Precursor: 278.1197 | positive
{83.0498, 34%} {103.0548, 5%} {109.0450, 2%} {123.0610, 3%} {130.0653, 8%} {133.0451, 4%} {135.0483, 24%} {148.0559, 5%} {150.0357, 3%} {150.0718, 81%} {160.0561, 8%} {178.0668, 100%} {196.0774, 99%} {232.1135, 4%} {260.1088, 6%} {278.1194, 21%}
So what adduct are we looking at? [M+H]+. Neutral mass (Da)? 277.1114. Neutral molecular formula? C15H16FNO3. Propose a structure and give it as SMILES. O=C(O)C1Cc2cc(F)ccc2N(C(=O)C2CCC2)C1. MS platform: Bruker timsTOF Pro 2. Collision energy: 20/40/60 eV combined. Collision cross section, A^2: 159.6.
